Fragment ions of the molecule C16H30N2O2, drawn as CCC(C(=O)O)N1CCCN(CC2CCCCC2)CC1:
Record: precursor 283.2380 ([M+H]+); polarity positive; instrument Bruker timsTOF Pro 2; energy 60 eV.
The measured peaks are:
strong (>30%): 70.066 72.082 84.081 86.097 98.097
medium (5-30%): 82.066 97.102 111.093 113.108 116.108 130.087 140.144
